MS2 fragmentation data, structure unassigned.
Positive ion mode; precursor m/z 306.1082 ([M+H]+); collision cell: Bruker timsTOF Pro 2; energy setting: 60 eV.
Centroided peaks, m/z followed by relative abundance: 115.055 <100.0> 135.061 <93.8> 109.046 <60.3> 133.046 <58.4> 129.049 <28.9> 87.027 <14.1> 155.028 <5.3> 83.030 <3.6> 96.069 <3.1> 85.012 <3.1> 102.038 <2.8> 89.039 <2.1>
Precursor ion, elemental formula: C15H17FN3OS+. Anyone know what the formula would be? C15H16FN3OS. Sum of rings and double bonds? 9. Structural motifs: urea, benzene ring, thiazole, aryl fluoride. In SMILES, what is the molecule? Cc1nc(NC(=O)NC2CCc3cc(F)ccc32)sc1C. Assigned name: 3-(4,5-dimethyl-1,3-thiazol-2-yl)-1-(5-fluoro-2,3-dihydro-1H-inden-1-yl)urea.
